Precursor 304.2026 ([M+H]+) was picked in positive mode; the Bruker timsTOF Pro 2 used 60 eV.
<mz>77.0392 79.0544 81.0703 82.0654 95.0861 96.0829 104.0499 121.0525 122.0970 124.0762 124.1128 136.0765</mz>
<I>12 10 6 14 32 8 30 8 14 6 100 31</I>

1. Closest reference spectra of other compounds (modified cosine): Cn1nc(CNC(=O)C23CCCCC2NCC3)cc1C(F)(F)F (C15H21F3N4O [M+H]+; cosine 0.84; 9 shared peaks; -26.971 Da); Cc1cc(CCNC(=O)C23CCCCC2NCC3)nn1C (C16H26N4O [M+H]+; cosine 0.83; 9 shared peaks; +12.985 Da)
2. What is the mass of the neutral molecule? 303.1947
3. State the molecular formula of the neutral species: C17H25N3O2
4. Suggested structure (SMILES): COc1cc(CCNC(=O)C23CCCCC2NCC3)ccn1
